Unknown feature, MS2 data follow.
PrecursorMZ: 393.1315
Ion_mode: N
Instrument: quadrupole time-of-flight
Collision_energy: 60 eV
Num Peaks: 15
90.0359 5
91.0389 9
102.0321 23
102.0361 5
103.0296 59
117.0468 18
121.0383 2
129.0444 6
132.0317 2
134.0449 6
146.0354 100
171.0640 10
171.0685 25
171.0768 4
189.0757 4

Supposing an [M+HCOO]- ion, M works out to 393.1315 - 44.9982 = 348.1333 Da.
Taking C18H16N6O2 from the 81 candidates at 10 ppm (-0.5 ppm error, RDBE 14).
Proposed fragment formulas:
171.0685 C9H7N4-, loss of C10H10N2O4
146.0354 C7H4N3O-, loss of C12H13N3O3
129.0444 C8H5N2-, loss of C11H12N4O4
117.0468 C7H5N2-, loss of C12H12N4O4
102.0361 C7H4N-, loss of C12H13N5O4
90.0359 C6H4N-, loss of C13H13N5O4
Suggested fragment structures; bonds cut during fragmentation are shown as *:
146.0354 *c1noc(-c2ccccn2)n1
129.0444 *CNc1ccc(C#N)cc1
117.0468 *Nc1ccc(C#N)cc1
102.0361 *c1ccc(C#N)cc1
Match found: C18H16N6O2 / N#Cc1ccc(NCC(=O)NCCc2noc(-c3ccccn3)n2)cc1
